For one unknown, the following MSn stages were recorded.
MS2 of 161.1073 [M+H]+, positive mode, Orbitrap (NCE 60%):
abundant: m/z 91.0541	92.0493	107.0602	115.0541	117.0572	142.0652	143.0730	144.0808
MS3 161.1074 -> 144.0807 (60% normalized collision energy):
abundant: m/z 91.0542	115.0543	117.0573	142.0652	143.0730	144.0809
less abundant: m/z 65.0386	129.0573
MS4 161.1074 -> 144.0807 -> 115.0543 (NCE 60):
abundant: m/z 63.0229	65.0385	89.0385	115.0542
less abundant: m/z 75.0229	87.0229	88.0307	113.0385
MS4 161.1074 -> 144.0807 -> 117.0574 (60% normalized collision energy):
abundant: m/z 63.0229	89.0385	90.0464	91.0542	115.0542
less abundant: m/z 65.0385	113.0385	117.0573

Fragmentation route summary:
C10H13N2+ -(H3N)-> C10H10N+ -(CH3N)-> C9H7+
C10H13N2+ -(H3N)-> C10H10N+ -(C2H3)-> C8H7N+
Question: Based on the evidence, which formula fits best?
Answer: C10H12N2
Question: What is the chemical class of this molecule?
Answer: Organonitrogen compounds / Amines
Question: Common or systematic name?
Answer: Anatabine
Question: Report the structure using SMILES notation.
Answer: c1(C2CC=CCN2)cccnc1
Question: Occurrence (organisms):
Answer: Nicotiana tabacum, Nicotiana alata and others
